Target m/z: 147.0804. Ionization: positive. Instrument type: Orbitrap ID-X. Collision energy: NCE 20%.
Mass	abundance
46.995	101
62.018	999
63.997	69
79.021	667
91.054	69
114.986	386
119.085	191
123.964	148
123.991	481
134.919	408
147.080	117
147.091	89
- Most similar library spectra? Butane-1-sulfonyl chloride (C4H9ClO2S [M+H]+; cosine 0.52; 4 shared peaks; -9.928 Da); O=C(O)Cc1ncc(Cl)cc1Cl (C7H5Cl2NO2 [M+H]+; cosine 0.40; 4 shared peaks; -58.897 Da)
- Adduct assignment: [M+H-2H2O]+
- Which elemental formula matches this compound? C10H14O3
